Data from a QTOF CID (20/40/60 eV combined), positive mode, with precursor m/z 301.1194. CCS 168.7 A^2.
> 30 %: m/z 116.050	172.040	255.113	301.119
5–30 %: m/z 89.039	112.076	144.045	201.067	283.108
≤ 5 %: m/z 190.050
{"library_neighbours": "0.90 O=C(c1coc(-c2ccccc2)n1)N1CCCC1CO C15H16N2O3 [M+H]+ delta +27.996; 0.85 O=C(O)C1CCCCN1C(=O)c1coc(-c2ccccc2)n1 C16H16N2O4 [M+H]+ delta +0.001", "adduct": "[M+H]+", "candidate_formulas": "C14H21O5P (-1.8 ppm), C16H16N2O4 (+3.7 ppm), C11H17ClN6O2 (+6.6 ppm); 42 CHNOPSFCl formulas within 10 ppm", "formula": "C16H16N2O4", "fragments": "255.113 C15H15N2O2+, 172.040 C10H6NO2+, 116.050 C8H6N+", "groups": "carboxylic acid; amide; benzene ring; piperidine", "smiles": "O=C(O)C1CCN(C(=O)c2coc(-c3ccccc3)n2)CC1", "name": "1-(2-phenyl-1,3-oxazole-4-carbonyl)piperidine-4-carboxylic acid"}
